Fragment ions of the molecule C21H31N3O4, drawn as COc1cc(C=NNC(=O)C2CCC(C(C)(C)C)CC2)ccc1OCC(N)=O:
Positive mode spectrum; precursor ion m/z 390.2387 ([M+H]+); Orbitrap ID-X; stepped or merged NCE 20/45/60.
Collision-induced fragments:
390.239 <100>
333.216 <6>
224.103 <18>
209.164 <9>
207.076 <32>
191.045 <6>
184.169 <24>
179.081 <16>
167.081 <18>
164.058 <12>
152.070 <7>
151.086 <10>
150.054 <26>
147.055 <6>
147.031 <12>
139.039 <10>
136.051 <10>
83.085 <26>
57.070 <32>
55.054 <15>
